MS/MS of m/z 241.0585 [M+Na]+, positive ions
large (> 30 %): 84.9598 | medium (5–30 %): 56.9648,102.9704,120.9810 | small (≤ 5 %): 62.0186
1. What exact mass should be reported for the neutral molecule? 218.0691
2. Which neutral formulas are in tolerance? C11H10N2O3 (+0.6 ppm), C8H14ClF3O (+3.4 ppm), C7H14F3O2P (+4.3 ppm), C6H11ClN6O (+4.6 ppm), C8H11FN2O4 (-4.6 ppm); 7 CHNOPSFCl formulas within 5 ppm
3. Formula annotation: C11H10N2O3
4. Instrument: Orbitrap ID-X
5. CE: NCE 60
